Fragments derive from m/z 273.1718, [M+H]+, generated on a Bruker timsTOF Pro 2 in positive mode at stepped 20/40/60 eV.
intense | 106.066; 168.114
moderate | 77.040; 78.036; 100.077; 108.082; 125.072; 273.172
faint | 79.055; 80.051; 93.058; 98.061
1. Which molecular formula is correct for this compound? C15H20N4O
2. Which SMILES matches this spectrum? CC(c1cccnc1)N1CCOC(Cn2cccn2)C1
